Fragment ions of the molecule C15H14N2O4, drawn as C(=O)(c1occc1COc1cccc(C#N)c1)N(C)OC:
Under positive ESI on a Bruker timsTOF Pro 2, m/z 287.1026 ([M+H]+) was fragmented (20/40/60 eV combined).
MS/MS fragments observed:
intense (>30%): 115.054	189.081	226.049
moderate (5-30%): 109.030 [C6H5O2+]	114.046	116.051 [C8H6N+]	127.055 [C10H7+]	140.049	142.063	169.053 [C11H7NO+]	170.062 [C11H8NO+]
